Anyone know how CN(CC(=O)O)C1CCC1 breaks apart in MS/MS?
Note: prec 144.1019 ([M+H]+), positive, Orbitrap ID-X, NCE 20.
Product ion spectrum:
strong [>30%]: 55.0539,90.0546,102.0546,144.1015
medium [5-30%]: 44.0493,74.0597,98.0960
